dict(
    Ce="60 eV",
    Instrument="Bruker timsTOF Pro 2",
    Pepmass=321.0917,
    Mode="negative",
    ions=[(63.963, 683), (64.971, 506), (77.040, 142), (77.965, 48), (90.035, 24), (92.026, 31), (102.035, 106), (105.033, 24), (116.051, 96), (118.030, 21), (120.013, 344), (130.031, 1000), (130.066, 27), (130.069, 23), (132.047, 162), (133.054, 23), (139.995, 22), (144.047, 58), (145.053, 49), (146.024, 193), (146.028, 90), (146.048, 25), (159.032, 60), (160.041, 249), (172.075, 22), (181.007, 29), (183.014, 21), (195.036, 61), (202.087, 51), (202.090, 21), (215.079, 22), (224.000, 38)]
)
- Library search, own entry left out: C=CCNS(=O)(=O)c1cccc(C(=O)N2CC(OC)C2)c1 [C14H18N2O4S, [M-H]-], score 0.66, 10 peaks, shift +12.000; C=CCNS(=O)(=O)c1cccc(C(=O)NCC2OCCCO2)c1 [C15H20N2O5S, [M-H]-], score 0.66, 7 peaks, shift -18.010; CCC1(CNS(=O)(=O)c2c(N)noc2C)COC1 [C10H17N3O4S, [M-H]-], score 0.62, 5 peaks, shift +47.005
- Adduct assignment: [M-H]-
- what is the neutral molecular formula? C15H18N2O4S
- Key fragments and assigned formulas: 120.013 C3H6NO2S-; 64.971 HO2S-; 63.963 O2S-
- Mass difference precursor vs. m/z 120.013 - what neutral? C12H11NO2
- Annotated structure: C=CCNS(=O)(=O)c1cccc(C(=O)N2C3COCC2C3)c1
- Name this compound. 3-{3-oxa-6-azabicyclo[3.1.1]heptane-6-carbonyl}-N-(prop-2-en-1-yl)benzene-1-sulfonamide
